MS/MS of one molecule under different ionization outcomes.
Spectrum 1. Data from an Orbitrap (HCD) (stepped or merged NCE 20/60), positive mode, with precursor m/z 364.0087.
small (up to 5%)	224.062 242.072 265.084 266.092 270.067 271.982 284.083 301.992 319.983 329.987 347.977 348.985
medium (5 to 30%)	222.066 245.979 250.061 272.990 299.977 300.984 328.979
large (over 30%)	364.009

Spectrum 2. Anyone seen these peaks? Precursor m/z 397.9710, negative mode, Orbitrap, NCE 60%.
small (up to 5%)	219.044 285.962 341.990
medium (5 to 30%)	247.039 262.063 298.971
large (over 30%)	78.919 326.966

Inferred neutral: 363.0014 from 364.0087 as [M+H]+, 363.0016 from 397.9710 as [M+Cl]-
Assigned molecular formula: C15H11BrFN3O2. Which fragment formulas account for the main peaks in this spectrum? from the [M+Cl]- precursor, 262.063 C15H8N3O2-; 247.039 C14H5N3O2-; 78.919 Br-. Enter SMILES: c1c(Br)ccc(Nc2ncnc3cc(O)c(OC)cc23)c1F.
